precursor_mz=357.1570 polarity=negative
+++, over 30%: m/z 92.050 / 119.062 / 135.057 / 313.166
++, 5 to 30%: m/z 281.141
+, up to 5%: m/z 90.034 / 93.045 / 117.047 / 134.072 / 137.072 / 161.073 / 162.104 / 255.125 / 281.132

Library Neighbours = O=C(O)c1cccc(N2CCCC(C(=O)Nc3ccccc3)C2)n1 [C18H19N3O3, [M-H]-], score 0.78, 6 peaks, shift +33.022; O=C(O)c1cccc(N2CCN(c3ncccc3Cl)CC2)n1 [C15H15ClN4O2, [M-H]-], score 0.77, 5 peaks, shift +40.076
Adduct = [M-H]-
Candidate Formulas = C18H22N4O4 (+0.5 ppm), C18H25ClF2N2O (+5.4 ppm), C14H18N10O2 (+8.0 ppm); 66 CHNOPSFCl formulas within 10 ppm
Formula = C18H22N4O4
Groups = carboxylic acid; amide; methoxy; pyridine; pyrazole
Smiles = COCCn1cc2c(n1)C(NC(=O)c1ccc(C(=O)O)c(C)n1)CCC2
Instrument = Bruker timsTOF Pro 2
Collision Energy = 40 eV
Ccs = 208.1
